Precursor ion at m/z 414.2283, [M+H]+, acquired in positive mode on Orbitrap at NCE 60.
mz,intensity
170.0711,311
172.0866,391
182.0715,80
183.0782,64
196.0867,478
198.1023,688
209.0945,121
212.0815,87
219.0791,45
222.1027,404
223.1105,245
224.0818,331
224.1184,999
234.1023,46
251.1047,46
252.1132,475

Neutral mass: 413.2216
Best-matching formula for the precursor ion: C25H28N5O+
Which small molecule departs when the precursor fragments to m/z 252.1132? C10H14N2
Molecular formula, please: C25H27N5O
What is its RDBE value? 15
Structural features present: amide; aniline nitrogen; benzene ring; piperazine; pyrrolidine
Assigned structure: O=C(c1cccc(-c2nccnc2N2CCCC2)c1)N1CCN(c2ccccc2)CC1
Any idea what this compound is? 2-[3-(4-PHENYLPIPERAZINE-1-CARBONYL)PHENYL]-3-(PYRROLIDIN-1-YL)PYRAZINE
